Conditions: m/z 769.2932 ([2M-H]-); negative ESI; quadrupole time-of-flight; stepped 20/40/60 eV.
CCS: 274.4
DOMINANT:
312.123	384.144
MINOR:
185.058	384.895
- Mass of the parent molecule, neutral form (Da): 385.1501
- Provide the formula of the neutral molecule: C19H22F3NO4
- Major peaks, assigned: 185.058 C10H8F3-
- Predicted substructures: carboxylic acid, amide, benzene ring, trifluoromethyl
- Candidate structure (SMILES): O=C(O)CCN(C(=O)C1CC1c1cccc(C(F)(F)F)c1)C1CCOCC1
- Name: 3-[N-(oxan-4-yl)-1-{2-[3-(trifluoromethyl)phenyl]cyclopropyl}formamido]propanoic acid
